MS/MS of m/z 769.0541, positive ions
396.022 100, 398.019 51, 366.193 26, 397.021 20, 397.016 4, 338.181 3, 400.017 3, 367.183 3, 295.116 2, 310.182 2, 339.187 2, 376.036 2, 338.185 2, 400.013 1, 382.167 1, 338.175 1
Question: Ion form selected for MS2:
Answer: [2M+Na]+
Question: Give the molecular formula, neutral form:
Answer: C14H16ClN3O3S2
Question: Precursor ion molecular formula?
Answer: C28H32Cl2N6NaO6S4+
Question: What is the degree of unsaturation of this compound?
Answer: 8
Question: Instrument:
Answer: Bruker timsTOF Pro 2
Question: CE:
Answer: 40 eV
Question: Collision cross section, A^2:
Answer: 261.4
